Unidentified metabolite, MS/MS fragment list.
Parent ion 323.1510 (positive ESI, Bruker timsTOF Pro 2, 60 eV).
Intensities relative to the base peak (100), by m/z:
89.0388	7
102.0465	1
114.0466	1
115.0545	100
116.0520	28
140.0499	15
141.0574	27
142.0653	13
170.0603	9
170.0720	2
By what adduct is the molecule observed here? [M+H]+. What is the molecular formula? C18H18N4O2. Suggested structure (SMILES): N#CC1(c2ccc(C(=O)NC3CC(O)C3n3cccn3)cc2)CC1.
